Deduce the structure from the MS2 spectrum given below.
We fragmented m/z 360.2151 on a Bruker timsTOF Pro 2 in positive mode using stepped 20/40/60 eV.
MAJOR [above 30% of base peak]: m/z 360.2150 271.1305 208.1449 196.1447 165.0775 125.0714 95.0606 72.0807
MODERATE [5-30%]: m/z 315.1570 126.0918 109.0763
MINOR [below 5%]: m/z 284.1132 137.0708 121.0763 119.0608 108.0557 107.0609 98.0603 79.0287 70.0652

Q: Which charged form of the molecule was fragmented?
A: [M+H]+
Q: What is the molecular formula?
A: C17H25N7O2
Q: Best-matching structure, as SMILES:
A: CCN1CCOC(CNc2ccc(C(=O)NC)nn2)C1c1cnn(C)c1
